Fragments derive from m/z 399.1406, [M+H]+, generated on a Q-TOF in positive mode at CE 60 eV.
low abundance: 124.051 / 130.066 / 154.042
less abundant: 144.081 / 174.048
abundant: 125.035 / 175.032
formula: C18H21ClF2N4O2
smiles: Cc1c(Cl)cccc1N1CCCN(C(=O)c2cc(OC(F)F)n(C)n2)CC1
